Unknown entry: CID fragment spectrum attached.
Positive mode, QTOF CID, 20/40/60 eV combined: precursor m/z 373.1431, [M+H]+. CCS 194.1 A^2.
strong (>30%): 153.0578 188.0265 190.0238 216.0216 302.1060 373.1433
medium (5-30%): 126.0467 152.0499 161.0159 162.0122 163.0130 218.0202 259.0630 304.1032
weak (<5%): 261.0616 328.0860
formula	C19H21ClN4O2
smiles	CCNC(=O)N1CCN(C(=O)c2cncc(-c3ccc(Cl)cc3)c2)CC1
name	4-[5-(4-chlorophenyl)pyridine-3-carbonyl]-N-ethylpiperazine-1-carboxamide
